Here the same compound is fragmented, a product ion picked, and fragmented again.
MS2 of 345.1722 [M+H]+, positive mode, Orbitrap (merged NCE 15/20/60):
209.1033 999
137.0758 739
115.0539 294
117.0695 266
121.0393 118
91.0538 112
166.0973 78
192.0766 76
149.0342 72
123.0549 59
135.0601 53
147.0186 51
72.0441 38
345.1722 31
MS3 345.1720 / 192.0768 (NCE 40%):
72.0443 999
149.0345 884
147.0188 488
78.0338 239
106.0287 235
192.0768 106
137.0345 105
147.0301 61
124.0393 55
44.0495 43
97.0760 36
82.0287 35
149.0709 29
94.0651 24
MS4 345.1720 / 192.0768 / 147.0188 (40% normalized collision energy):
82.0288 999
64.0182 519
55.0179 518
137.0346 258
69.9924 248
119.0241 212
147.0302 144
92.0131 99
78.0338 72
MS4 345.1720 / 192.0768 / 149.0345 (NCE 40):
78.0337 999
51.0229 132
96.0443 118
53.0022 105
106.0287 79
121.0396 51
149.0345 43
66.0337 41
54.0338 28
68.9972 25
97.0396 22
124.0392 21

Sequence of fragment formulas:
C18H22FN4O2+, minus C9H12FN gives C9H10N3O2+, minus C2H7N gives C7H3N2O2+
C18H22FN4O2+, minus C9H12FN gives C9H10N3O2+, minus C2H5N gives C7H5N2O2+
Which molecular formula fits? C18H21FN4O2
Structure, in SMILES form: Cc1cc(F)ccc1C(C)NC(=O)Nc1ccc(C(=O)N(C)C)cn1
